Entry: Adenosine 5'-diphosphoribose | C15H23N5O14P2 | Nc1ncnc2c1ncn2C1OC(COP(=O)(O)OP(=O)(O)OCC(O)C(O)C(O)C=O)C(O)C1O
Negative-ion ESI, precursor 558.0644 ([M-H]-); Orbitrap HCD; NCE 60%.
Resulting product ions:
| m/z | rel. int. | ion |
|---|---|---|
| 78.9587 | 100 | O3P- |
| 96.9693 | 27 | H2O4P- |
| 134.0471 | 13 | C5H4N5- |
| 150.9801 | 3 | C3H4O5P- |
| 158.9253 | 20 | HO6P2- |
